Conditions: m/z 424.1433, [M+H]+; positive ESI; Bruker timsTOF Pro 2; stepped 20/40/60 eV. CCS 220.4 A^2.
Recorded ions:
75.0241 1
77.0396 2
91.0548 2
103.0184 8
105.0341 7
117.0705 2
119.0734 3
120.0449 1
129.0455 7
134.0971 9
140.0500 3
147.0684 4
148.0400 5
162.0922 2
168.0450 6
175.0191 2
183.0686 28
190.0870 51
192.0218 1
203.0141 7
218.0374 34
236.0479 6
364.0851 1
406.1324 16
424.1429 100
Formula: C23H22ClN3O3
Groups: amide, methoxy, benzene ring, pyridine, aryl chloride
Smiles: COc1ccc(-c2ccc(NC(=O)c3ccc(C(=O)NC(C)C)cc3)nc2)cc1Cl
